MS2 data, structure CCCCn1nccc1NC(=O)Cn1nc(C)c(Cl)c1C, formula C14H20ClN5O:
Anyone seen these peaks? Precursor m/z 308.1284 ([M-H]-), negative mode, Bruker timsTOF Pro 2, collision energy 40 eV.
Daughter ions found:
129.023 100 C5H6ClN2-; 82.042 42 C3H4N3-; 169.017 14 C7H6ClN2O-; 143.038 13 C6H8ClN2-; 127.990 8; 107.026 7 C5H3N2O-; 133.040 6 C7H5N2O-; 308.128 6 C14H19ClN5O-; 141.021 5; 108.022 4; 138.101 3
Collision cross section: 172.8
